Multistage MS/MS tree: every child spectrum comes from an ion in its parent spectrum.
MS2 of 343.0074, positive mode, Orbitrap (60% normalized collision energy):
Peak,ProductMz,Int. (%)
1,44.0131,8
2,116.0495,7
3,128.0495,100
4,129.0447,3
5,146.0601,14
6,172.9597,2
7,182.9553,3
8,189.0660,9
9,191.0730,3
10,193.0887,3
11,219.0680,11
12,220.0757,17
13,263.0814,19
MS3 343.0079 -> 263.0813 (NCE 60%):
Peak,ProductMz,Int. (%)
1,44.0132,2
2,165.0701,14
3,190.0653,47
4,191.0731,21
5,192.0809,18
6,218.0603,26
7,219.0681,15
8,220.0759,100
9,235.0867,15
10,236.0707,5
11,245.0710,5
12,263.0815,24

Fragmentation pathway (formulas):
C16H12BrN2O2+ -(BrH)-> C16H11N2O2+
Which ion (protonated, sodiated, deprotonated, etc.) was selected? [M+H]+. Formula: C16H11BrN2O2. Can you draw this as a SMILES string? c1(Br)ccc(Oc2cc(C(N)=O)c3ccccc3n2)cc1.
